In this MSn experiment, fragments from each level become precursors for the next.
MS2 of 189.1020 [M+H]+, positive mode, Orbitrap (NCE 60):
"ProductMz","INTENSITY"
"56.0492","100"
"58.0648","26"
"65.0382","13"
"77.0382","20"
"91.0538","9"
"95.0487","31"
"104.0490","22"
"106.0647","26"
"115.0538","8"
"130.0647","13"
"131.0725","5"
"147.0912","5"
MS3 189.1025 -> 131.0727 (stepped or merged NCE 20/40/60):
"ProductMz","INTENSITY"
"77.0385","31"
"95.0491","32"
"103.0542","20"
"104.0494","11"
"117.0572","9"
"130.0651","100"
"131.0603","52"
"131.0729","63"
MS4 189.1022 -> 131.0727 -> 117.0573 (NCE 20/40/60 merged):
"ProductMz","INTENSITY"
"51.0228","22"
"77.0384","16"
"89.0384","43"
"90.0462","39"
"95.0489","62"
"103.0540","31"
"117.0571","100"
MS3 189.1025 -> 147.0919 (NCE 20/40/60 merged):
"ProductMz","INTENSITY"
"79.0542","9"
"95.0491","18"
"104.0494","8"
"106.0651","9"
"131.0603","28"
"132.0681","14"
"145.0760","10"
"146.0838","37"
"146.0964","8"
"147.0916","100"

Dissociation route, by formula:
C11H13N2O+ -(C2H2O)-> C9H11N2+
FORMULA: C11H12N2O
CLASS: Organoheterocyclic compounds > Azoles > Pyrazoles
NAME: antipyrine
SMILES: Cc1cc(=O)n(-c2ccccc2)n1C
MAIN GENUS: Homo
